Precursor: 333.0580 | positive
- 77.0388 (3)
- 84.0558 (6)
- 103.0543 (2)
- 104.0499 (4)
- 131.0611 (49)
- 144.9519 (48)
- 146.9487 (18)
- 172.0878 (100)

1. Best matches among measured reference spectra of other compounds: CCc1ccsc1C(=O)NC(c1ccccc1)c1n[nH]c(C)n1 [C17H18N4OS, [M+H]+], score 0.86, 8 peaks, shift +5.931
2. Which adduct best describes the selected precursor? [M+H]+
3. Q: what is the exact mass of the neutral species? 332.0499
4. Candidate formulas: C10H17ClO10 (-0.9 ppm), C15H13ClN4OS (+2.6 ppm), C16H12O8 (-7.5 ppm), C12H8F4N4O3 (-7.6 ppm); 103 CHNOPSFCl formulas within 10 ppm
5. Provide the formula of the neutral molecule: C15H13ClN4OS
6. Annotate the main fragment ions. 172.0878 C10H10N3+, 144.9519 C5H2ClOS+, 104.0499 C7H6N+, 84.0558 C3H6N3+
7. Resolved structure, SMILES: Cc1nc(C(NC(=O)c2ccc(Cl)s2)c2ccccc2)n[nH]1
8. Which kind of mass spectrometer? Bruker timsTOF Pro 2
9. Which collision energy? 40 eV
10. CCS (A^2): 178.3
